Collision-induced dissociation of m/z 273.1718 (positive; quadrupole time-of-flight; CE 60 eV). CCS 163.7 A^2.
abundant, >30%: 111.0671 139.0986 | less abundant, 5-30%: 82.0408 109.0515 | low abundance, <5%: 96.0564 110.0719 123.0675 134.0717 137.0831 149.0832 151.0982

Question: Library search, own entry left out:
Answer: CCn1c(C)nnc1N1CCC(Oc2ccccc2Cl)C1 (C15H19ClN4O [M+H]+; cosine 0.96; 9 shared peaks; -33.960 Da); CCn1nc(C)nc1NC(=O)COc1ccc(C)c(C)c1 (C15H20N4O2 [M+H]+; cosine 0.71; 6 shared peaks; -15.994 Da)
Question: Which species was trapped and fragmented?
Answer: [M+H]+
Question: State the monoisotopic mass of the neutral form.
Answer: 272.1637
Question: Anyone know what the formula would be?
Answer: C15H20N4O
Question: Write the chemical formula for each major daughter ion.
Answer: 149.0832 C7H9N4+; 139.0986 C6H11N4+; 111.0671 C4H7N4+; 109.0515 C4H5N4+; 96.0564 C4H6N3+; 82.0408 C3H4N3+
Question: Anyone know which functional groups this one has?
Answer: benzene ring; pyrrolidine
Question: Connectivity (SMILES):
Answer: n1nc(N2CCC(Oc3ccccc3)C2)n(CC)c1C
